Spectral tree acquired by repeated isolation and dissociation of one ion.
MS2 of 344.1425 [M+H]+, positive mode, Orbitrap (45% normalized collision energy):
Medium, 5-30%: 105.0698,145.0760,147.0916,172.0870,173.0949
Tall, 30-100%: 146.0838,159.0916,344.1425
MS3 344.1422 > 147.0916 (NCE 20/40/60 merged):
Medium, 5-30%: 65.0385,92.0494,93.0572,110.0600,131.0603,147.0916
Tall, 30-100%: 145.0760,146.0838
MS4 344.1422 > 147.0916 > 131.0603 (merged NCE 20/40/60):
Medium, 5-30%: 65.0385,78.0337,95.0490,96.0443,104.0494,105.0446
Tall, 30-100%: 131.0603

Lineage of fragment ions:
C18H22N3O2S+ -(C9H11NO2S)-> C9H11N2+ -(CH4)-> C8H7N2+
1. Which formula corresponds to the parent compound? C18H21N3O2S
2. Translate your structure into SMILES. Cc1cccn2cc(CCNS(=O)(=O)c3ccc(C)cc3C)nc12
